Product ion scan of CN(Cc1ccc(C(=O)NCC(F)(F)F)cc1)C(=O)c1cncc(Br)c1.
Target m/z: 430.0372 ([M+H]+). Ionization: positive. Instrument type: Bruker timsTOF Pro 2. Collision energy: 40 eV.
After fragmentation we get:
89.0389  3 C7H5+, 118.0414  3, 119.0718  2 C8H9N+, 147.0676  2 C9H9NO+, 155.9450  3, 183.9397  18 C6H3BrNO+, 185.9556  8, 188.0684  57 C9H9F3N+, 196.9715  5, 216.0632  100 C10H9F3NO+, 276.9972  6, 331.0087  82 C15H12BrN2O2+
CCS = 182.9
